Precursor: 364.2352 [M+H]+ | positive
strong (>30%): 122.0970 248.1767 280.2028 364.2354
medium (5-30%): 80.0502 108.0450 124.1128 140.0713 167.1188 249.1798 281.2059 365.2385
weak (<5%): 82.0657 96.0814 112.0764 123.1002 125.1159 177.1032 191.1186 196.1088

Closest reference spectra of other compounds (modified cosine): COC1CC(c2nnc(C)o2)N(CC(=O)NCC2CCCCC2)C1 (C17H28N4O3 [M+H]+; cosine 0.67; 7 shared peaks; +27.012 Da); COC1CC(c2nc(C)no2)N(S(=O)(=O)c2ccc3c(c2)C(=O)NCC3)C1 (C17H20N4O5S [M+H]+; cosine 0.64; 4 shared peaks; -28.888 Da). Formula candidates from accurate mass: C18H29N5O3 (+2.4 ppm), C18H37NO2S2 (+3.7 ppm), C13H30ClN9O (+4.8 ppm); 20 CHNOPSFCl formulas within 10 ppm. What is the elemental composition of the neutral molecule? C18H29N5O3. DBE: 7. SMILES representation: COC1CC(c2nc(C)no2)N(CC(=O)NC2CCN(C3CC3)CC2)C1. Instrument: Bruker timsTOF Pro 2. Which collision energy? 20/40/60 eV combined. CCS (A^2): 187.2.
